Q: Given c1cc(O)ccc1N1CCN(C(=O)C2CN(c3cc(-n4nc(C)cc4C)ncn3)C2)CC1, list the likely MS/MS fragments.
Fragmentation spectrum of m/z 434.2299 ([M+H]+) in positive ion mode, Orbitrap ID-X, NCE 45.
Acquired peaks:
#mass,rel. int.,assignment
70.065,0.22,C4H8N+
124.075,0.07,C7H10NO+
135.044,0.25,
136.075,0.07,C8H10NO+
148.075,0.09,C9H10NO+
176.094,0.04,
177.102,0.05,C10H13N2O+
178.110,0.06,
179.118,0.18,C10H15N2O+
190.086,0.22,C11H12NO2+
191.118,0.14,C11H15N2O+
202.109,1.00,C10H12N5+
228.124,0.04,C12H14N5+
233.129,0.09,C13H17N2O2+
241.053,0.15,
256.119,0.12,C13H14N5O+
434.231,0.40,C23H28N7O2+
